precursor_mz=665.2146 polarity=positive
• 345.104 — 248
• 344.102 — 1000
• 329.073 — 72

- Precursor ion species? [2M+Na]+
- Top-ranked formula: C15H16FN3O4
- Which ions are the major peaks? 344.102 C15H16FN3NaO4+
- MS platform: Bruker timsTOF Pro 2
- Which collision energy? 20 eV
- CCS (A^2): 257.0
